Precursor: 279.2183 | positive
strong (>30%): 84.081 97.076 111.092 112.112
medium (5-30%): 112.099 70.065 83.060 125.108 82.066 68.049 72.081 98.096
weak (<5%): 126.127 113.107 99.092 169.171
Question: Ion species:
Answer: [M+H]+
Question: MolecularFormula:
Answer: C15H26N4O
Question: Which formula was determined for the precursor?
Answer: C15H27N4O+
Question: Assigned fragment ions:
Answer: 112.112 C7H14N+; 112.099 C6H12N2+; 111.092 C6H11N2+; 97.076 C5H9N2+; 84.081 C5H10N+
Question: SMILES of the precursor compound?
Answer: C(C)(C)CN1CCN(C(C)c2nc(C3CC3)no2)CC1
Question: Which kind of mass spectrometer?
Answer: Bruker timsTOF Pro 2
Question: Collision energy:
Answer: 60 eV
Question: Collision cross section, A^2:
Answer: 172.2
